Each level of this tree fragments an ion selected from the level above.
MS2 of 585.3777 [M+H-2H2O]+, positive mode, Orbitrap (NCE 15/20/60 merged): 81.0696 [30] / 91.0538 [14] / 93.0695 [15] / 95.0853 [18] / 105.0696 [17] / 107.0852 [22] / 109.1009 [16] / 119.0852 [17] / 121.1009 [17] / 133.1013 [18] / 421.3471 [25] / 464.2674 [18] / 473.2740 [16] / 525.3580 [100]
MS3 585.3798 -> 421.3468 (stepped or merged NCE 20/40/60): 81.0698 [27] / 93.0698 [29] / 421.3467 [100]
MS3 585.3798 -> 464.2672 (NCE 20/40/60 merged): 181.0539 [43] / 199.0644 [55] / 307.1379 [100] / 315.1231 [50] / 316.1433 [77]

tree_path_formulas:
C35H53O7+ -(C5H8O6)-> C30H45O+
Q: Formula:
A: C35H56O9
Q: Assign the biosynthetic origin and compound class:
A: Terpenoids > Triterpenoids > Dammarane and Protostane triterpenoids
Q: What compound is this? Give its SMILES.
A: C=C(C)C(O)CCC(C)(O)C1(O)CCC2(C)C1C(OC(C)=O)CC1C3(C)CCC(OC(=O)CC(=O)O)C(C)(C)C3CCC12C
Q: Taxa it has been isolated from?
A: Betula pendula
